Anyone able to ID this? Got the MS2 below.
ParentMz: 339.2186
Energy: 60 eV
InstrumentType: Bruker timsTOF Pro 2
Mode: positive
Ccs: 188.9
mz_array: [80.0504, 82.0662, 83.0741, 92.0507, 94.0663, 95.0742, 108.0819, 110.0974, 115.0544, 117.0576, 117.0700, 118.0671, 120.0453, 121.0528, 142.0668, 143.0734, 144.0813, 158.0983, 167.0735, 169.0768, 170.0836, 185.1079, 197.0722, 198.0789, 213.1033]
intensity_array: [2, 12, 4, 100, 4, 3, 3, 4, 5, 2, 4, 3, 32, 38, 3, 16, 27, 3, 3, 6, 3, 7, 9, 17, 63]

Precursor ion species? [M+H]+
What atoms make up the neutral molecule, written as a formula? C20H26N4O
Tentative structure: O=C(c1cc(C)n(Cc2ccncc2)c1C)N1CCC2(CN(C)C2)C1
